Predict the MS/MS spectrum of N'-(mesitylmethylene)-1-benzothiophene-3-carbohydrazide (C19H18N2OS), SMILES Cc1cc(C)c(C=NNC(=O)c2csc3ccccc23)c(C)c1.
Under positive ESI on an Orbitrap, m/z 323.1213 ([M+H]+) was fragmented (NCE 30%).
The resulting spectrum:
above 30% of base peak | 81.033; 131.073; 135.026; 146.096; 161.006; 178.032; 203.028
5-30% | 148.022; 176.017; 189.102; 323.122
below 5% | 119.086
